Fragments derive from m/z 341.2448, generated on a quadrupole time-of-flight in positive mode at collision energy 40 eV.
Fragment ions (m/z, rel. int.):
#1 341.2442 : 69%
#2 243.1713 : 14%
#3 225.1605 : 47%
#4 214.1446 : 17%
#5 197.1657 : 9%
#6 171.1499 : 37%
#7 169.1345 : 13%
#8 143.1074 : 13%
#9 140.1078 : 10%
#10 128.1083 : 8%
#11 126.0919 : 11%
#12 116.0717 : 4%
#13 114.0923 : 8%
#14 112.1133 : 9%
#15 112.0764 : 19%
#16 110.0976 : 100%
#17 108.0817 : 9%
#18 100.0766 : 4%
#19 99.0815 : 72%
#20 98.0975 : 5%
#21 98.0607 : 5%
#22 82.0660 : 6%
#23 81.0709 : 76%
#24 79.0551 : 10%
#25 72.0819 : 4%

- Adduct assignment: [M+H]+
- Formula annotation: C18H32N2O4
- Proposed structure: CCN1CCC2OCCN(C(=O)C(C)OCC3CCCCO3)C2C1
